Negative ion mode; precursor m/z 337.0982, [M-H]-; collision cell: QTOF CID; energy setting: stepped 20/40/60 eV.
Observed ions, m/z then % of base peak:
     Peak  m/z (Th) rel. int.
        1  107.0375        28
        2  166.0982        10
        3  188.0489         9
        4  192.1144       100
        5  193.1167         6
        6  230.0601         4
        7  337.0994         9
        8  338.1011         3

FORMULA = C14H18N4O4S
PRECURSOR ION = C14H17N4O4S-
FRAGMENTS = 230.0601 C8H12N3O3S-, 192.1144 C10H14N3O-, 188.0489 C6H10N3O2S-, 166.0982 C8H12N3O-
GROUPS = tertiary amine; sulfonamide; pyridine; piperazine
SMILES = c1cnc(CN2CCN(S(=O)(=O)Cc3ccon3)CC2)c(O)c1
